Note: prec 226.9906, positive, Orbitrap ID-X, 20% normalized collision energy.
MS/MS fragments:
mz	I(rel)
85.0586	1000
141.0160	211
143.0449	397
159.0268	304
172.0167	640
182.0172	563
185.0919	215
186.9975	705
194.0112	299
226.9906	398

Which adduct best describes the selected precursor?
[M+Na]+
State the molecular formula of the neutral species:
C7H9O3PS
Label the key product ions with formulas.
186.9975 C7H8O2PS+
Inferred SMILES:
CP(C)(=O)c1ccc(C(=O)O)s1
